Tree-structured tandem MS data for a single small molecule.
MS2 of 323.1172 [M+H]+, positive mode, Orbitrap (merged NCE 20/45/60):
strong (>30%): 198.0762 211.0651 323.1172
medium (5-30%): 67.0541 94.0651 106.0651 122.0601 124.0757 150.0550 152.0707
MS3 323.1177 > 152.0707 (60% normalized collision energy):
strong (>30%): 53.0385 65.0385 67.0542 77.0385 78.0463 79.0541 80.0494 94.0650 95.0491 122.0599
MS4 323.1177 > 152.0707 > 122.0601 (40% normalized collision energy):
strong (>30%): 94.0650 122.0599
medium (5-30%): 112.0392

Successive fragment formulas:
C14H19N4O3S+ -(C6H9N3OS)-> C8H10NO2+ -(CH2O)-> C7H8NO+
formula	C14H18N4O3S
smiles	CCCc1nnc(NC(=O)c2coc(C3CCOCC3)n2)s1
name	2-(oxan-4-yl)-N-(5-propyl-1,3,4-thiadiazol-2-yl)-1,3-oxazole-4-carboxamide
